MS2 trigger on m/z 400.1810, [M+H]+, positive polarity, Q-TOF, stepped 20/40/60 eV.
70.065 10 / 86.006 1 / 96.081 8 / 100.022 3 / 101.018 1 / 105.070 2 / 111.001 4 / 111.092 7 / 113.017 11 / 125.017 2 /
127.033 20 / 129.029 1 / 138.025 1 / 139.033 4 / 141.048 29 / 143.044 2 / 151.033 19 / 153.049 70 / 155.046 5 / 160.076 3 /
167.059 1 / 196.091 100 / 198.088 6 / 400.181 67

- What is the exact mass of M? 399.1729
- Formulas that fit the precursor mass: C15H28F2N3O5P (+0.7 ppm), C20H25N5O2S (+2.1 ppm), C16H26F4N3O2P (+9.6 ppm); 93 CHNOPSFCl formulas within 10 ppm
- Which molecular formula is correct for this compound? C20H25N5O2S
- Assign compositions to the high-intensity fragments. 196.091 C9H14N3S+; 153.049 C7H9N2S+; 141.048 C6H9N2S+
- 2D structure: Cc1cc(C)cc(OCc2noc(CN3CCCN(c4nccs4)CC3)n2)c1
